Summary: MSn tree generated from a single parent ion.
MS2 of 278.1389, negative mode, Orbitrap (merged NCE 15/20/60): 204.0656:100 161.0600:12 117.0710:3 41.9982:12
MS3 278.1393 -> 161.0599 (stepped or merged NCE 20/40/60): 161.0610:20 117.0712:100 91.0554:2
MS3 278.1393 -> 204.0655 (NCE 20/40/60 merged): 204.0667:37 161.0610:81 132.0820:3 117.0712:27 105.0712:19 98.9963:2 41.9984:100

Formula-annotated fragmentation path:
C15H20NO4- -(C5H11NO2)-> C10H9O2-
C15H20NO4- -(C4H10O)-> C11H10NO3-
ADDUCT	[M-H]-
FORMULA	C15H21NO4
SMILES	Cc1ccc(CC(NC(=O)OC(C)(C)C)C(=O)O)cc1
